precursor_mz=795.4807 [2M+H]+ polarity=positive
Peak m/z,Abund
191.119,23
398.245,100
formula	C23H31N3O3
smiles	COc1cc(OC)cc(C2CCN(C(=O)c3cnn(CC(C)C)c3C3CC3)C2)c1
instrument	Bruker timsTOF Pro 2
collision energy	40 eV
ccs	290.7
